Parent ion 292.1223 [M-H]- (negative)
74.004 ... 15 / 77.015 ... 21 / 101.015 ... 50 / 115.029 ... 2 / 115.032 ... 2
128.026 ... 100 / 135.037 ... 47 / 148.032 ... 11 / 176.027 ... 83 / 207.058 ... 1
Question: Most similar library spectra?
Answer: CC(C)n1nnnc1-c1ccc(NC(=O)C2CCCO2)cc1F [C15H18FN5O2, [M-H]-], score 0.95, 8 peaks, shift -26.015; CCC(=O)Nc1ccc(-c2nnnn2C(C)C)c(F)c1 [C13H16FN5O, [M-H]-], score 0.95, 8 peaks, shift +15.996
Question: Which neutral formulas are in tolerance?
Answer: C13H16FN5O2 (+2.6 ppm), C12H21ClFN3O2 (-3.6 ppm), C8H19N7O3S (+8.8 ppm), C10H20FN5O2S (-8.9 ppm); 22 CHNOPSFCl formulas within 10 ppm
Question: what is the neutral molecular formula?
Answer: C13H16FN5O2
Question: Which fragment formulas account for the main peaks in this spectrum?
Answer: 148.032 C7H3FN3-
Question: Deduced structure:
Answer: COCC(=O)Nc1ccc(-c2nnnn2C(C)C)c(F)c1
Question: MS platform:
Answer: Bruker timsTOF Pro 2
Question: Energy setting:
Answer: 60 eV
Question: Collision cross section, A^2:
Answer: 171.0
